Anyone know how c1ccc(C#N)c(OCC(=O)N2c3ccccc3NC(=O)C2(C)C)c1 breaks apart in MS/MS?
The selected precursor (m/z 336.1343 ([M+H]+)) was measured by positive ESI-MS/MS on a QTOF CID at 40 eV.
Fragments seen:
(132.0446 16); (133.0763 100); (146.0841 13); (149.1073 19); (171.0922 74); (175.0870 52); (189.1022 13)
Ion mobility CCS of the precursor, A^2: 171.4
